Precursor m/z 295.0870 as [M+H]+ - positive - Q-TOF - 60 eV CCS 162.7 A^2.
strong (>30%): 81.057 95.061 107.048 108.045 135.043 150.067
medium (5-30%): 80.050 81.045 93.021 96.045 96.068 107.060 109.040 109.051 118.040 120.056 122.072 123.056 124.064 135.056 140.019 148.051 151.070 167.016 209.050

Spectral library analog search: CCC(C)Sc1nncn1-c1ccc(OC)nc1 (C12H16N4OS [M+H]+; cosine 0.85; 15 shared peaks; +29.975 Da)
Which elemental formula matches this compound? C12H14N4O3S
Note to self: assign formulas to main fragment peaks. 108.045 C6H6NO+; 81.057 C5H7N+; 80.050 C5H6N+
Identify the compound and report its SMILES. COC(=O)CCSc1nncn1-c1ccc(OC)nc1
